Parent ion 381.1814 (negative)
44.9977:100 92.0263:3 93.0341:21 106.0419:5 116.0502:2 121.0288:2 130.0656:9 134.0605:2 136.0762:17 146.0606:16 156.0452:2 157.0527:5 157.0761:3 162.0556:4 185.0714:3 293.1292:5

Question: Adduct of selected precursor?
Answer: [M+HCOO]-
Question: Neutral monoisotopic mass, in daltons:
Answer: 336.1838
Question: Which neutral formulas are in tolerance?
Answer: C18H28ClF3 (+0.1 ppm), C16H25ClN6 (+0.8 ppm), C21H24N2O2 (-1.7 ppm), C13H26ClFN6O (-2.6 ppm), C14H29FN4S2 (+4.3 ppm); 16 CHNOPSFCl formulas within 5 ppm
Question: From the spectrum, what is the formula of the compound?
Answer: C21H24N2O2
Question: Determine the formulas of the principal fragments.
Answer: 146.0606 C9H8NO-; 136.0762 C8H10NO-; 130.0656 C9H8N-; 106.0419 C7H6O-; 93.0341 C6H5O-
Question: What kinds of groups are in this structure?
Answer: amide, benzene ring, indole
Question: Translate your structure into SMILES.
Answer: CC(C)Oc1cccc(CN(C)C(=O)Cc2c[nH]c3ccccc23)c1
Question: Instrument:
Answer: Orbitrap ID-X
Question: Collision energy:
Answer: NCE 60%
